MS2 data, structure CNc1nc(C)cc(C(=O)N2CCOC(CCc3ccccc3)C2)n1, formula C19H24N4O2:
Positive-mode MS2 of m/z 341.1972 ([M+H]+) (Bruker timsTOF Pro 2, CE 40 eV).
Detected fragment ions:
strong (>30%): 95.0614 [C5H7N2+] 122.0721 [C6H8N3+]
medium (5-30%): 81.0456 91.0550 [C7H7+] 124.0877 [C6H10N3+] 129.0705 [C10H9+] 131.0863 [C10H11+] 149.0831 [C7H9N4+] 168.0775 193.1096 [C9H13N4O+] 341.1980 [C19H25N4O2+]
weak (<5%): 97.0764 116.0628 [C9H8+] 150.0677 [C7H8N3O+] 174.1283 [C12H16N+] 242.1658
CCS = 181.1
